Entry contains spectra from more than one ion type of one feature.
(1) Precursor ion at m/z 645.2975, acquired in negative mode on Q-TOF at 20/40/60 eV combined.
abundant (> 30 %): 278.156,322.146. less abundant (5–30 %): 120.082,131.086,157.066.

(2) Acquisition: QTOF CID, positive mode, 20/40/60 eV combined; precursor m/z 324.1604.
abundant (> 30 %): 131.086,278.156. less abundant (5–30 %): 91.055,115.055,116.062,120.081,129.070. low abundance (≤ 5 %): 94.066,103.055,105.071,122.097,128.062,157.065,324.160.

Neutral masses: 323.1524 from 645.2975 as [2M-H]-; 323.1531 from 324.1604 as [M+H]+.
Provide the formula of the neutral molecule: C20H21NO3. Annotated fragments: from the [M+H]+ precursor, 278.156 C19H20NO+, 131.086 C10H11+, 129.070 C10H9+, 120.081 C8H10N+, 91.055 C7H7+. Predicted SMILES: CC(C(=O)O)c1cccc(NC(=O)Cc2ccc3c(c2)CCC3)c1.
